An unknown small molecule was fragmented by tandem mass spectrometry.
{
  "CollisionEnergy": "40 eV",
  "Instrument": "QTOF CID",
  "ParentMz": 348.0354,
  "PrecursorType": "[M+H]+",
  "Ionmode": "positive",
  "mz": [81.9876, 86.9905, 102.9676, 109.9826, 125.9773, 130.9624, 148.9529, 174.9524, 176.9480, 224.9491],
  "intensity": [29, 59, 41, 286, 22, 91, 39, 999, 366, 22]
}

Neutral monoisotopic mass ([M+H]+): 348.0354 - 1.0073 = 347.0281 Da
112 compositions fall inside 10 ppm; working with C11H13F4NO3S2 (+2.4 ppm; RDBE 4).
Fragment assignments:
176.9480 C5H2FO2S2+, loss of C6H12F3NO
174.9524 C5H3O3S2+, loss of C6H11F4N
148.9529 C4H2FOS2+, loss of C7H12F3NO2
130.9624 C4H3OS2+, loss of C7H11F4NO2
109.9826 C5H2OS+, loss of C6H12F4NO2S
102.9676 C3H3S2+, loss of C8H11F4NO3
Matched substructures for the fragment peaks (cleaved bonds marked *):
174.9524 *C(=O)c1sccc1S(*)(=O)=O
109.9826 *C(=O)c1sccc1*
The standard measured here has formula C11H13F4NO3S2 and structure CCCN(CC(F)F)C(=O)c1sccc1S(=O)(=O)C(F)F.
